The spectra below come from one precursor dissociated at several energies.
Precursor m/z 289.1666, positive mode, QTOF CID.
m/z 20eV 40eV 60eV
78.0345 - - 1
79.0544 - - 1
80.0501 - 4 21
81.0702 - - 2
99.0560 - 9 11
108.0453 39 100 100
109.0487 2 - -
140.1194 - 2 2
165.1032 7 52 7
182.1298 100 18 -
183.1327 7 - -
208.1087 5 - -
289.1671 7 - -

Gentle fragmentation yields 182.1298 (C9H16N3O+) as the main ion, while stronger fragmentation makes 108.0453 (C6H6NO+) the main ion.
- Precursor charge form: [M+H]+
- MS2 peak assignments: 182.1298 C9H16N3O+, 165.1032 C9H13N2O+, 108.0453 C6H6NO+, 99.0560 C4H7N2O+, 80.0501 C5H6N+
- State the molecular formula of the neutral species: C15H20N4O2
- Candidate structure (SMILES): Cc1nnc(CC2CCC(NC(=O)c3c[nH]cc3C)C2)o1
